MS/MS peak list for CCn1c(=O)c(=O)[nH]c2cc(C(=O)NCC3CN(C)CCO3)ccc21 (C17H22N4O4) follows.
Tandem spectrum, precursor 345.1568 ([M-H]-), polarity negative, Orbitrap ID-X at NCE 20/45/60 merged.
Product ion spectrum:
major: 345.157 317.161 289.130 133.040 | moderate: 288.122 273.135 216.077 188.046 161.071 | minor: 287.151 218.056 214.061 160.064 132.032
